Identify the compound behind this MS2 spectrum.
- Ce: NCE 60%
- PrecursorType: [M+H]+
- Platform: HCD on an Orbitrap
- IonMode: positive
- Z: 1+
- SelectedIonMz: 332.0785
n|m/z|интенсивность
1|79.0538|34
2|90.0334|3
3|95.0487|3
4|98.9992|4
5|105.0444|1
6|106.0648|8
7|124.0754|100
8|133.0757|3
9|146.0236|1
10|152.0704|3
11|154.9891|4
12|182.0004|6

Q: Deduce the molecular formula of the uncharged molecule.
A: C16H14ClN3O3
Q: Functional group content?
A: amide; benzene ring; pyridine; aryl chloride
Q: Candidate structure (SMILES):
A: CCc1ccc(C(=O)NN=Cc2cc3c(cc2Cl)OCO3)nc1
